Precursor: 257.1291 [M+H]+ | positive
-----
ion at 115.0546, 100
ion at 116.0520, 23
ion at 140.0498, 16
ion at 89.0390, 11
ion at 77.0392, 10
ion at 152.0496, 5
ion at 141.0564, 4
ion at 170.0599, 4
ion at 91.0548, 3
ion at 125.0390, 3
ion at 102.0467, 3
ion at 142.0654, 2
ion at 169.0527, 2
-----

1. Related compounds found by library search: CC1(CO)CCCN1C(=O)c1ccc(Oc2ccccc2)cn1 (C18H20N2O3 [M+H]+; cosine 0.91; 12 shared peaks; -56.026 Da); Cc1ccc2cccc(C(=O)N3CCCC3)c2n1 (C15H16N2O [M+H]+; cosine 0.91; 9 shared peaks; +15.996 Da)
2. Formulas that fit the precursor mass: C9H22Cl2N4 (-1.3 ppm), C15H16N2O2 (+2.5 ppm), C10H17ClN6 (+5.9 ppm), C7H21ClN6S (-7.3 ppm); 18 CHNOPSFCl formulas within 10 ppm
3. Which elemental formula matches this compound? C15H16N2O2
4. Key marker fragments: 77.0392 = phenyl
5. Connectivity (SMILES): CC(C)NC(=O)c1ccc(Oc2ccccc2)cn1
6. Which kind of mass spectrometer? Bruker timsTOF Pro 2
7. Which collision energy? 60 eV
8. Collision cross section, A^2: 164.2
